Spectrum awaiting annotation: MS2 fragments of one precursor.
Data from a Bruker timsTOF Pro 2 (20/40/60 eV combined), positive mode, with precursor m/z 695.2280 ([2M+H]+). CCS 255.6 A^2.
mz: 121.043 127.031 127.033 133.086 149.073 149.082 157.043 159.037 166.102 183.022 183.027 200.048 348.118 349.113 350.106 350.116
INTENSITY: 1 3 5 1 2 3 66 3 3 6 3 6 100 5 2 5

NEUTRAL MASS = 347.1104
PRECURSOR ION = C34H37F2N6O4S2+
FRAGMENTS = 348.118 C17H19FN3O2S+, 183.022 C7H7N2O2S+, 157.043 C6H9N2OS+
FORMULA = C17H18FN3O2S
RDBE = 10
GROUPS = urea, benzene ring, thiazole, aryl fluoride
SMILES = O=C(NCC1(c2cccc(F)c2)CC1)Nc1nc2c(s1)COCC2
NAME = 3-{[1-(3-fluorophenyl)cyclopropyl]methyl}-1-{4H,6H,7H-pyrano[4,3-d][1,3]thiazol-2-yl}urea
